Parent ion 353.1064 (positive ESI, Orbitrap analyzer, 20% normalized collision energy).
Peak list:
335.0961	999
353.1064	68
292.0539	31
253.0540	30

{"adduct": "[M+H]+", "formula": "C17H18ClFN2O3", "fragments": "335.0961 C17H17ClFN2O2+, 292.0539 C15H12ClFNO2+", "smiles": "O=C(c1c(F)cccc1Cl)N1CCN(CC(O)c2ccco2)CC1"}
